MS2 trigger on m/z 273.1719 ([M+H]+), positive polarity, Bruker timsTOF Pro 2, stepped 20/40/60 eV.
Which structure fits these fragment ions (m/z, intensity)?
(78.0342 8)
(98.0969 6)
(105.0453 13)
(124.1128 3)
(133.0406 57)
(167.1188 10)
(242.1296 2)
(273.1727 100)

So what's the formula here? C15H20N4O
Structure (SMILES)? C1CN(C(=O)c2cc(C#N)cn2C)CC2CCC1N2C
